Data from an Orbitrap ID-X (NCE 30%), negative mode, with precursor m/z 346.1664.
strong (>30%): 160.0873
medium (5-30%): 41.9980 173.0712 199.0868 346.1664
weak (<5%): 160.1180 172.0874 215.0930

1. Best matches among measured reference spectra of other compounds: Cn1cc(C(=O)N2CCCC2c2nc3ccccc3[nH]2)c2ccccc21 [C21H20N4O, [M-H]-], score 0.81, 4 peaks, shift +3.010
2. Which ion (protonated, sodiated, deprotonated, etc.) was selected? [M-H]-
3. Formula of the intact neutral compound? C20H21N5O
4. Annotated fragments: 215.0930 C11H11N4O-, 199.0868 C12H11N2O-, 173.0712 C10H9N2O-, 160.0873 C9H10N3-, 41.9980 CNO-
5. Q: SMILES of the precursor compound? c12ccccc1n(CC(=O)NCCCc1cnc3cc(C)nn3c1)cc2
